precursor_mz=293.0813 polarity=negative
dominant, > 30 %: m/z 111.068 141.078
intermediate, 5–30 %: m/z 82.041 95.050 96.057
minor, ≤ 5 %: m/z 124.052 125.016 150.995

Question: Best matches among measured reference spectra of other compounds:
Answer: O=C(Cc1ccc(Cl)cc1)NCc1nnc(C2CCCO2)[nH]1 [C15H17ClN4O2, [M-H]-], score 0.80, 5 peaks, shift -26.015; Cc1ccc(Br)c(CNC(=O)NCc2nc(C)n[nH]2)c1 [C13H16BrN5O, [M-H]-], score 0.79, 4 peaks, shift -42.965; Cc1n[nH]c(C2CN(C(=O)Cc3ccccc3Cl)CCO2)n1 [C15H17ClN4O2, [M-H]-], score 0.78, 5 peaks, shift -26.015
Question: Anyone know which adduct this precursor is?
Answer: [M-H]-
Question: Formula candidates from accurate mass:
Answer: C13H15ClN4O2 (+0.8 ppm), C10H15F5O4 (-1.6 ppm), C11H11FN6O3 (+3.1 ppm), C15H15FO5 (-6.0 ppm), C7H17ClF2N4O4 (-7.0 ppm); 48 CHNOPSFCl formulas within 10 ppm
Question: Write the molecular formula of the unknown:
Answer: C13H15ClN4O2
Question: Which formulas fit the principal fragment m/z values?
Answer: 141.078 C5H9N4O-, 111.068 C4H7N4-, 96.057 C4H6N3-
Question: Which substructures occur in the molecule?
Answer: amide, alcohol, benzene ring, aryl chloride
Question: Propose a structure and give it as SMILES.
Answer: Cc1nc(C(CO)NC(=O)Cc2ccc(Cl)cc2)n[nH]1
Question: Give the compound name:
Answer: 2-(4-chlorophenyl)-N-[(1S)-2-hydroxy-1-(5-methyl-1H-1,2,4-triazol-3-yl)ethyl]acetamide
Question: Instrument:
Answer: Bruker timsTOF Pro 2
Question: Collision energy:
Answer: 40 eV
Question: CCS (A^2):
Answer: 172.9
